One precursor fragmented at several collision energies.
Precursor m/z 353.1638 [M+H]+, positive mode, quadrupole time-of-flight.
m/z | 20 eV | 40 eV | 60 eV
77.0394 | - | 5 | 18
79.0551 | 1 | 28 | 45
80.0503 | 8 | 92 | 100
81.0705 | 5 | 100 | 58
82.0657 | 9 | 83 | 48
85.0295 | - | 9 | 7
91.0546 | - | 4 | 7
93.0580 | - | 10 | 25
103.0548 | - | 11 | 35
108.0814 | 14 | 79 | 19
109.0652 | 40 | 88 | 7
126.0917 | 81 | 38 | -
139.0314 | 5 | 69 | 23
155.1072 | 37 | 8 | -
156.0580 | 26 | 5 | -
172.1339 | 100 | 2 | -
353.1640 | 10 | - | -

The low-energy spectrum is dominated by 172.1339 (C9H18NO2+), the high-energy spectrum by 80.0503 (C5H6N+).
formula	C18H25ClN2O3
name	1-[2-(3-chlorophenyl)ethyl]-3-{3-ethoxy-5-oxaspiro[3.4]octan-1-yl}urea
smiles	CCOC1CC(NC(=O)NCCc2cccc(Cl)c2)C12CCCO2
